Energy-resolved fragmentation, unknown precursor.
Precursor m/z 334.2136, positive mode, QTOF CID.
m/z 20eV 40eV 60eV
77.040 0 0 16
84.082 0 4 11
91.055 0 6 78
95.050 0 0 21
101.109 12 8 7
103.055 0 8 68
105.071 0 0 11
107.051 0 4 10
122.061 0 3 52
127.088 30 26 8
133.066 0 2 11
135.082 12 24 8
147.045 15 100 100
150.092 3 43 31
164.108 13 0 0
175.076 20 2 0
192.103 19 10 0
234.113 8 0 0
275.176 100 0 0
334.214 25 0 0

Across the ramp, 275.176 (C16H23N2O2+) is the base peak at the low end and 147.045 (C9H7O2+) at the high end.
adduct	[M+H]+
fragments	275.176 C16H23N2O2+, 192.103 C11H14NO2+, 175.076 C11H11O2+, 164.108 C10H14NO+, 150.092 C9H12NO+, 147.045 C9H7O2+, 135.082 C9H11O+, 133.066 C9H9O+
formula	C18H27N3O3
smiles	CCOc1ccccc1C(CC(=O)N1CCC(CN)C1)NC(C)=O
name	N-{3-[3-(aminomethyl)pyrrolidin-1-yl]-1-(2-ethoxyphenyl)-3-oxopropyl}acetamide
